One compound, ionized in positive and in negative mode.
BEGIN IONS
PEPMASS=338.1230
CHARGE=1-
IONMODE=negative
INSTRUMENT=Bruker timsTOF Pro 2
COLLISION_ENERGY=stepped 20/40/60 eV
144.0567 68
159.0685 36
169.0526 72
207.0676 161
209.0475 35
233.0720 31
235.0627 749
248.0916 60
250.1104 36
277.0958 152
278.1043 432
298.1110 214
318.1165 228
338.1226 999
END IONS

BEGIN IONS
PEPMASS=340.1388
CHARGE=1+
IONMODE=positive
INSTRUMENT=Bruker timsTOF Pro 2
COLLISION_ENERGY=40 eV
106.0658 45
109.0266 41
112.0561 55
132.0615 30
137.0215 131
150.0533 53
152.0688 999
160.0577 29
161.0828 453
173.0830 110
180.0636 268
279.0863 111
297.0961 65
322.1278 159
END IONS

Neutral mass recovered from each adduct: 339.1303 from 338.1230 as [M-H]-, 339.1315 from 340.1388 as [M+H]+.
Formula	C15H16F3N5O
Fragments	from the [M+H]+ precursor, 322.1278 C15H15F3N5+, 279.0863 C13H10F3N4+, 180.0636 C7H9F3NO+, 152.0688 C6H9F3N+, 137.0215 C5H4F3O+
Smiles	CN1CC(C(=O)Nc2c[nH]nc2-c2ccccn2)C(C(F)(F)F)C1
